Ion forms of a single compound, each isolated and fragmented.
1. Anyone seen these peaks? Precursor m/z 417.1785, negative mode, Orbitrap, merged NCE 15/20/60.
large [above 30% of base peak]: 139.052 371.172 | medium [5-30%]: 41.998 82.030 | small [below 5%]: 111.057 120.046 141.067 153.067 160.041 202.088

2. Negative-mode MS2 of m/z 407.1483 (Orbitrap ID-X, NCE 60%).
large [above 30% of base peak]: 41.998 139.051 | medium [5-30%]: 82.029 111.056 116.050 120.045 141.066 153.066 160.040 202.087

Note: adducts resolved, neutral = 372.1803 from 417.1785 as [M+HCOO]-; 372.1789 from 407.1483 as [M+Cl]-.
{"formula": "C19H24N4O4", "fragments": "from the [M+HCOO]- precursor, 371.172 C19H23N4O4-; 160.041 C9H6NO2-; 139.052 C6H7N2O2-; 111.057 C5H7N2O-; 41.998 CNO-", "smiles": "CC(C)C(NC(=O)c1ccccc1)C(=O)NCc1cc(=O)n(C)c(=O)n1C"}
